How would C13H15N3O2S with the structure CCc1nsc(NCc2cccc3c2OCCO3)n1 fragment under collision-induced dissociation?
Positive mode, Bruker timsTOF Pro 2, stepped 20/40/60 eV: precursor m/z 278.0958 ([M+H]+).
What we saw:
77.0389 / 171
91.0547 / 61
93.0703 / 37
103.0544 / 54
105.0340 / 81
121.0653 / 33
149.0604 / 1000
278.0966 / 86
